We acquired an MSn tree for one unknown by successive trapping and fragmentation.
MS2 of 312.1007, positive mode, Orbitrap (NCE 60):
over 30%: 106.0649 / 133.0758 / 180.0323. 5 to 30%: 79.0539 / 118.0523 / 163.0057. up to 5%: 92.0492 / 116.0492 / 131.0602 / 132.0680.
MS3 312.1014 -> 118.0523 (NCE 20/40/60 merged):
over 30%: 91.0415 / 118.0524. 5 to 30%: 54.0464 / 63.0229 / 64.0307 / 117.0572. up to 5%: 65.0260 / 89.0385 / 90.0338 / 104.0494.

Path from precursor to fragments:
C16H15ClN5+ -(C9H9ClN3)-> C7H6N2+
So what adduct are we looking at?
[M+H]+
Give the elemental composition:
C16H14ClN5
Which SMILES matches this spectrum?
Clc1ccc2ncnc(N3C4CCC3c3cn[nH]c3C4)c2c1
